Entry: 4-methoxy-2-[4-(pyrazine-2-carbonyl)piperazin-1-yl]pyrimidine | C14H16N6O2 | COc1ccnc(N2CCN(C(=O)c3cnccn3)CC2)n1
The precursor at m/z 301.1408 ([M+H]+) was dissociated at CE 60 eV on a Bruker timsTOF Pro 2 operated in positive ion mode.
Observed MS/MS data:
mass/charge	I(rel)	annotation
118.0396	85	C6H4N3+
128.0632	100
159.0253	7
165.0999	10
228.1380	7
CCS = 181.8
